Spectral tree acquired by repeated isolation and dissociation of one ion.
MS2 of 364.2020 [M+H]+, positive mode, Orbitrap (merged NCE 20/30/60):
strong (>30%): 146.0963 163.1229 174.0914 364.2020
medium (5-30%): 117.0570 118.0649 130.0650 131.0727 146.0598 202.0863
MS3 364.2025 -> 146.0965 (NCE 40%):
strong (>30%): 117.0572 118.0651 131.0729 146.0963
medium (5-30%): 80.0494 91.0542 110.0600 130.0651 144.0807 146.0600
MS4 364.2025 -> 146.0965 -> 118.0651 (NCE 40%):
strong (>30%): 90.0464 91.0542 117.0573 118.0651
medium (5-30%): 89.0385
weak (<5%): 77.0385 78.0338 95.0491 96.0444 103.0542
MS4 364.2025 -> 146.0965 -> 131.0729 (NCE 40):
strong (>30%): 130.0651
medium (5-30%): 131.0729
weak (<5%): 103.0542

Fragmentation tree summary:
C22H26N3O2+ -(C12H14N2O2)-> C10H12N+ -(C2H4)-> C8H8N+
C22H26N3O2+ -(C12H14N2O2)-> C10H12N+ -(CH3)-> C9H9N+
Formula	C22H25N3O2
Smiles	O=C(Cc1c[nH]c2cccc(OCC)c12)NCC1(c2ccccn2)CCC1
